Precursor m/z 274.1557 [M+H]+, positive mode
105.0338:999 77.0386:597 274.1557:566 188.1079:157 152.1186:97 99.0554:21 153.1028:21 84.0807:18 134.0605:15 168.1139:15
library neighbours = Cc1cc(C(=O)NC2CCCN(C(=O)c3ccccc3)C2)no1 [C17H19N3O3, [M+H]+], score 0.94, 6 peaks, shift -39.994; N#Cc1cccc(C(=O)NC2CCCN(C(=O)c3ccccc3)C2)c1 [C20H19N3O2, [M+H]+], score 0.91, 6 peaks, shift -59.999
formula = C15H19N3O2
groups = amide; urea; benzene ring; piperidine
smiles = O=C(c1ccccc1)N1CCCC(N2CCNC2=O)C1
instrument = Bruker timsTOF Pro 2
collision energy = stepped 20/40/60 eV
ccs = 158.8
